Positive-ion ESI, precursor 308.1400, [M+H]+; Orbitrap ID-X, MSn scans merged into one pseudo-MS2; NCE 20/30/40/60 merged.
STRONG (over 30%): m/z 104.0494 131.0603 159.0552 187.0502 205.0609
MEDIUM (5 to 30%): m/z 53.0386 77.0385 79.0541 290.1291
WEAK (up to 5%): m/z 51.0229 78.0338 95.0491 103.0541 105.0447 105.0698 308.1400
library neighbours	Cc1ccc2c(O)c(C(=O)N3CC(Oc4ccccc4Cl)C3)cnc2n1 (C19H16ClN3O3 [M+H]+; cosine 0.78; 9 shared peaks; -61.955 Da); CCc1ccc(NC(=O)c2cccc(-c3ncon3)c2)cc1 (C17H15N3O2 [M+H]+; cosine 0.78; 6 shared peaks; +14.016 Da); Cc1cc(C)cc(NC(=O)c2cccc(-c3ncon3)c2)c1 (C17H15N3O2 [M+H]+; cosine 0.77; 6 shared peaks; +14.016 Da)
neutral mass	307.1321
candidate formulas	C11H22F4NO2P (+1.0 ppm), C15H18FN3O3 (-1.6 ppm), C18H17N3O2 (+2.1 ppm), C10H18F5N3O2 (+2.6 ppm), C13H18ClN7 (+4.9 ppm); 19 CHNOPSFCl formulas within 5 ppm
formula	C18H17N3O2
groups	amide; benzene ring; pyridine
smiles	Cc1ccc2c(=O)c(C(=O)Nc3ccc(C)c(C)c3)c[nH]c2n1
